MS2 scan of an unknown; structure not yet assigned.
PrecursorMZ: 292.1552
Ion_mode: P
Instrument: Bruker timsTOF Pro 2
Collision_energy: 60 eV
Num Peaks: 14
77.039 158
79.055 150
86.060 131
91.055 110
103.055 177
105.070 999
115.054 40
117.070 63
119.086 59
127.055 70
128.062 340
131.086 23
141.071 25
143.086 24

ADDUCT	[M+H]+
FORMULA	C16H21NO4
SMILES	Cc1ccc(CCCC(=O)N2CCOC(C(=O)O)C2)cc1
